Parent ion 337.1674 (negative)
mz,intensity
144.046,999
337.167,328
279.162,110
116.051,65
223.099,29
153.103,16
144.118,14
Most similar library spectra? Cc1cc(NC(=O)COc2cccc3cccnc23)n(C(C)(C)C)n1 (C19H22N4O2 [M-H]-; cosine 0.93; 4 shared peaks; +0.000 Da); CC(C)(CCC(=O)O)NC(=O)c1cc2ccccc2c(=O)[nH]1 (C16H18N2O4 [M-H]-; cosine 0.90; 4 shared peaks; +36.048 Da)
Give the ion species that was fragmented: [M-H]-
Neutral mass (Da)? 338.1743
Best-fit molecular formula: C19H22N4O2
RDBE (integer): 11
Annotation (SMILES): Cc1cc(NC(=O)COc2ccc3ncccc3c2)n(C(C)(C)C)n1
Instrument: Bruker timsTOF Pro 2
CE: stepped 20/40/60 eV
CCS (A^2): 186.9
